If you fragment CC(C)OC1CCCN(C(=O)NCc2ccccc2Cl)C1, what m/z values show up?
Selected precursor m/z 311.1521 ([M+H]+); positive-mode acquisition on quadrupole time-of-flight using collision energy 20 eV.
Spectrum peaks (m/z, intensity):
| m/z | rel. int. | ion |
|---|---|---|
| 84.0815 | 67 | C5H10N+ |
| 102.0919 | 8 | C5H12NO+ |
| 125.0156 | 2 | C7H6Cl+ |
| 128.0711 | 100 | C6H10NO2+ |
| 144.1388 | 18 | C8H18NO+ |
| 170.1177 | 4 | C9H16NO2+ |
| 251.0952 | 34 | C13H16ClN2O+ |
| 269.1059 | 20 | C13H18ClN2O2+ |
| 311.1529 | 36 | C16H24ClN2O2+ |
Collision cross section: 168.7
